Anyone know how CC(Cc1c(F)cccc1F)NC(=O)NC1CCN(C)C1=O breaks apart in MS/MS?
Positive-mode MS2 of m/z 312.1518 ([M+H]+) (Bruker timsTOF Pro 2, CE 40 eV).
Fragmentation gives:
115.087 | 100
127.035 | 14
98.060 | 7
113.070 | 4
97.074 | 3
87.094 | 2
CCS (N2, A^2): 238.5
